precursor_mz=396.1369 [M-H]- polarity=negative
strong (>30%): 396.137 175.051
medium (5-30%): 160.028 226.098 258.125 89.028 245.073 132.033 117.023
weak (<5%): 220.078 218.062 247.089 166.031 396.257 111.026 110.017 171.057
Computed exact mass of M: 397.1438
Candidate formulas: C21H20FN3O4 (+1.0 ppm), C12H25FN7O3PS (-4.9 ppm), C12H23F4N3O7 (-7.6 ppm); 128 CHNOPSFCl formulas within 10 ppm
Chemical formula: C21H20FN3O4
What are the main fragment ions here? 258.125 C14H16N3O2-, 226.098 C13H12N3O-, 220.078 C12H11FNO2-, 175.051 C9H7N2O2-, 160.028 C8H4N2O2-, 132.033 C7H4N2O-, 89.028 C6H3N-
Which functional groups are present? amide; phenol; methoxy; benzene ring; piperidine; aryl fluoride
SMILES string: Oc1ccc(C(=O)N2CCC(c3noc(-c4ccccc4OC)n3)CC2)c(F)c1
Substance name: 3-fluoro-4-{4-[5-(2-methoxyphenyl)-1,2,4-oxadiazol-3-yl]piperidine-1-carbonyl}phenol
MS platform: Bruker timsTOF Pro 2
Energy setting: stepped 20/40/60 eV
CCS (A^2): 208.4
